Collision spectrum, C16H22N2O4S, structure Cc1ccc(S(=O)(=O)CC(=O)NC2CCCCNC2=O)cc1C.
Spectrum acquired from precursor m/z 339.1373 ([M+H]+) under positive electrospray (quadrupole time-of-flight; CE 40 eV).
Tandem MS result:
(84.081 | 999)
(105.070 | 184)
(112.076 | 21)
(129.103 | 199)
(169.032 | 67)
CCS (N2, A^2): 181.2
